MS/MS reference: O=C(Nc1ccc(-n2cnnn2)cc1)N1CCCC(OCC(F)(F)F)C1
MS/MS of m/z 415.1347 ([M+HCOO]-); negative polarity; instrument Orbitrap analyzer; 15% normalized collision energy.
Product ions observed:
369.1286 = 100 "C15H16F3N6O2-"; 269.1148 = 9 "C13H13N6O-"; 341.1224 = 6; 158.0354 = 4; 41.0155 = 3
